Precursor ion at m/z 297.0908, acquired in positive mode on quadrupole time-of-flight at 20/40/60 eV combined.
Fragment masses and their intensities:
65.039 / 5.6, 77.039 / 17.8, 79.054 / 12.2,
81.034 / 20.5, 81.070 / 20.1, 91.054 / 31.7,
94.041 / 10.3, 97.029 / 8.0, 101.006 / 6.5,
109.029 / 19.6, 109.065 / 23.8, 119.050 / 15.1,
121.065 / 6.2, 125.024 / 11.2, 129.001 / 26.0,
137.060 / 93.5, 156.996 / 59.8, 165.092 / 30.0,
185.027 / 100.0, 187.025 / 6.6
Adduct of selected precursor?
[M+H]+
neutral_monoisotopic_mass:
296.0831
Assign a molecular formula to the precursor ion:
C13H17N2O4S+
Exercise: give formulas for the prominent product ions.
185.027 C8H9O3S+; 165.092 C10H13O2+; 137.060 C8H9O2+; 121.065 C8H9O+; 119.050 C8H7O+; 109.065 C7H9O+; 91.054 C7H7+; 77.039 C6H5+
Formula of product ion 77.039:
C6H5+
Which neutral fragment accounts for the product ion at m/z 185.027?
C5H8N2O
Which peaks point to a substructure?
77.039 = phenyl
Suggest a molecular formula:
C13H16N2O4S
How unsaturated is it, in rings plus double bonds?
7
Which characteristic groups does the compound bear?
benzene ring; pyrazole
What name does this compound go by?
1-(2,5-diethoxybenzenesulfonyl)-1H-pyrazole
Identify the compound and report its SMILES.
CCOc1ccc(OCC)c(S(=O)(=O)n2cccn2)c1
